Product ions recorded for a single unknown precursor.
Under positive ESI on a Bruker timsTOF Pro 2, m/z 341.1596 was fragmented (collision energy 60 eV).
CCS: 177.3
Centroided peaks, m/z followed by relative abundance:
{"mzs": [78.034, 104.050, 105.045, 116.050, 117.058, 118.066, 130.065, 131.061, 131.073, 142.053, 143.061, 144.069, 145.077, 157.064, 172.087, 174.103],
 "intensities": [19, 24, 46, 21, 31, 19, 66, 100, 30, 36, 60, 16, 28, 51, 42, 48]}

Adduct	[M+H]+
Neutral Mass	340.1511
Fragments	174.103 C10H12N3+, 172.087 C10H10N3+, 144.069 C9H8N2+, 143.061 C9H7N2+, 142.053 C9H6N2+, 131.061 C8H7N2+, 105.045 C6H5N2+, 78.034 C5H4N+
Formula	C16H19F3N4O
Rdbe	8
Smiles	Cn1cc(CN2CCC(O)(C(F)(F)F)CC2)c(-c2cccnc2)n1
